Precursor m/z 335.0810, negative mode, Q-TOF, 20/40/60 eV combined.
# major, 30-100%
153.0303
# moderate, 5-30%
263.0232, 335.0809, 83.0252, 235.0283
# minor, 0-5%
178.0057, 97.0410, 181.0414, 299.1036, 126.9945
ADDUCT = [M-H]-
NEUTRAL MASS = 336.0877
FORMULA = C16H17ClN2O4
PRECURSOR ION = C16H16ClN2O4-
RDBE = 9
SMILES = CN1C(=O)CC(NC(=O)c2c(Cl)cccc2OCC2CC2)C1=O
